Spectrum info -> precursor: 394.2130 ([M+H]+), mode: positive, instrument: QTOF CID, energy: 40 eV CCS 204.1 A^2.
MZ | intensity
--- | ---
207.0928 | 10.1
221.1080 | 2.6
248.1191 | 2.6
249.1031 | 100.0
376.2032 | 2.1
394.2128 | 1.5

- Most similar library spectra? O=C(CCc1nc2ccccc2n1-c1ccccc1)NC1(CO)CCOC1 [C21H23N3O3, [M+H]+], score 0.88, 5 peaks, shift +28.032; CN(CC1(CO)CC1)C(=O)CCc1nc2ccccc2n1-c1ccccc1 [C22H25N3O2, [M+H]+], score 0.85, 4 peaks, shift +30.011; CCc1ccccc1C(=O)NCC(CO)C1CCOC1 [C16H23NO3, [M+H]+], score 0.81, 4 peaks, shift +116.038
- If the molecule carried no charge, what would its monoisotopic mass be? 393.2052
- Which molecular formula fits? C23H27N3O3
- What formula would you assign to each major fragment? 249.1031 C16H13N2O+; 207.0928 C14H11N2+
- Identify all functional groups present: amide; alcohol; benzene ring; imidazole
- Any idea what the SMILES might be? O=C(CCc1nc2ccccc2n1-c1ccccc1)NCC1(CO)CCOCC1
